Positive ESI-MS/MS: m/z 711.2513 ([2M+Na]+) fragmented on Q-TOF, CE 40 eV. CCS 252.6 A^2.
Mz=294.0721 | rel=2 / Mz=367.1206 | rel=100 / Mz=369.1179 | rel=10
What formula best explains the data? C17H20N4O2S
Which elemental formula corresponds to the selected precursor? C34H40N8NaO4S2+
Compute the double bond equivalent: 10
